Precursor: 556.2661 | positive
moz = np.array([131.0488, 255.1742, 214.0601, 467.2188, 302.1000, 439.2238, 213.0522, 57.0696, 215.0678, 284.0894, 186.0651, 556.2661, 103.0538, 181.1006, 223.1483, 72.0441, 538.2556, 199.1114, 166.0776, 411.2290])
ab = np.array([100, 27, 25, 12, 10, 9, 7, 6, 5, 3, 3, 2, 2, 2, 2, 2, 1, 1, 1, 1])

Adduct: [M+H]+
Formula: C32H36F3NO4
Precursor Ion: C32H37F3NO4+
Fragments: 255.1742 C18H23O+, 214.0601 C11H9F3O+, 131.0488 C9H7O+
Rdbe: 14
Smiles: C(CC(=O)O)NC(=O)c1ccc(C(CCC(F)(F)F)Oc2cc(C)c(-c3ccc(C(C)(C)C)cc3)c(C)c2)cc1
Name: Adomeglivant
Instrument: Orbitrap ID-X
Collision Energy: stepped or merged NCE 20/30/60
